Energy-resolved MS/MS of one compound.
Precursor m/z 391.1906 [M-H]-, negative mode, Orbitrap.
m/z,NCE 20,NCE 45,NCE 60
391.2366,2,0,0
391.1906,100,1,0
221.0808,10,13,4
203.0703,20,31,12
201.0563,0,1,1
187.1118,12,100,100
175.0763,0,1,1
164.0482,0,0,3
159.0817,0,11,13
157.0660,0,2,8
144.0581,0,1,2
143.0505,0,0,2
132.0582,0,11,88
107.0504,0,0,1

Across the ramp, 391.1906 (C25H27O4-) is the base peak at the low end and 187.1118 (C13H15O-) at the high end.
Assigned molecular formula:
C25H28O4
Into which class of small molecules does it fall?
Phenylpropanoids and polyketides / Flavonoids
npclassifier:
Shikimates and Phenylpropanoids > Flavonoids > Flavanones
2D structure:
CC(C)=CCc1cc(C2CC(=O)c3ccc(O)c(CC=C(C)C)c3O2)ccc1O
Assigned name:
Glabrol
